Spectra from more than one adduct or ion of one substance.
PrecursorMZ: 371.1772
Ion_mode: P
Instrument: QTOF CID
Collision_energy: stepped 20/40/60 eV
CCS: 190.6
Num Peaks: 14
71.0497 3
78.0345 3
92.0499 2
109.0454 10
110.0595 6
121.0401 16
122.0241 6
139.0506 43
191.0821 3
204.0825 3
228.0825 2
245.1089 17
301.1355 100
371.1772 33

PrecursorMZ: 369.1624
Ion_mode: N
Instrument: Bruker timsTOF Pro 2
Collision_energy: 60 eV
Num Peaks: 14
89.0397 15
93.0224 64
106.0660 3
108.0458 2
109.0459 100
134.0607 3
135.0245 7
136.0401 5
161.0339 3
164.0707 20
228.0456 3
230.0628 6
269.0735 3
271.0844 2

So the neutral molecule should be 370.1699 from 371.1772 as [M+H]+, 370.1697 from 369.1624 as [M-H]-.
{"formula": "C21H23FN2O3", "fragments": "from the [M+H]+ precursor, 301.1355 C17H18FN2O2+, 245.1089 C14H14FN2O+, 139.0506 C6H7N2O2+, 121.0401 C6H5N2O+, 109.0454 C7H6F+", "smiles": "O=C(NC1(Cc2cccc(F)c2)CCC1)c1ccnc(OC2CCOC2)c1"}
